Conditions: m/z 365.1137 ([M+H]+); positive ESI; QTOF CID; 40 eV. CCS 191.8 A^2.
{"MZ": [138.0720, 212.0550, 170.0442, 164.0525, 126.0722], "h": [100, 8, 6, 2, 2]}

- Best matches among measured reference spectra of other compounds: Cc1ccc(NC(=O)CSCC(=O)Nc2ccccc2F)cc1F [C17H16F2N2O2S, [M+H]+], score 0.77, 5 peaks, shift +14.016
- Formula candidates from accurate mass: C13H22ClN4O4P (-0.8 ppm), C18H18F2N2O2S (+2.0 ppm), C11H21ClF3N4O2P (+5.9 ppm); 132 CHNOPSFCl formulas within 10 ppm
- Deduce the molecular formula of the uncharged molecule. C18H18F2N2O2S
- Structure, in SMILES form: Cc1ccc(NC(=O)CSCC(=O)Nc2ccc(C)c(F)c2)cc1F
